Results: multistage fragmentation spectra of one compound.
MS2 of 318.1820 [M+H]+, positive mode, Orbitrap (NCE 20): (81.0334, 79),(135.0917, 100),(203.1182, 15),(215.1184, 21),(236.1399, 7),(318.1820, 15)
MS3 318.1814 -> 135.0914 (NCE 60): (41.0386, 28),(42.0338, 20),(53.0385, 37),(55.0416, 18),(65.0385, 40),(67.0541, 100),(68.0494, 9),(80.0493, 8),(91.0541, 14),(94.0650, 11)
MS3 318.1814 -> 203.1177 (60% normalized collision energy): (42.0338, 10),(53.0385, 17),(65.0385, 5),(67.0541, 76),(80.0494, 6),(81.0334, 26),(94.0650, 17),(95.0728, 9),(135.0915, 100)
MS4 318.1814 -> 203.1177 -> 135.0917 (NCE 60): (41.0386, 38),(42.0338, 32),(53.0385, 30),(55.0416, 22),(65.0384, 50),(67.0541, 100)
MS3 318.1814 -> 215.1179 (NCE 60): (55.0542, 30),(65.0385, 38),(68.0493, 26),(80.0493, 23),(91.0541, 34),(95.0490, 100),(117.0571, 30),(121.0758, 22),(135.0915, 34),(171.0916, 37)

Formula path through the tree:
C17H24N3O3+ -(C9H13NO3)-> C8H11N2+
C17H24N3O3+ -(C4H9NO2)-> C13H15N2O+
Which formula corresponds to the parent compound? C17H23N3O3. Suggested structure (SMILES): CCOCC(=O)N(Cc1ccco1)Cc1nn(C)c2c1CCC2.
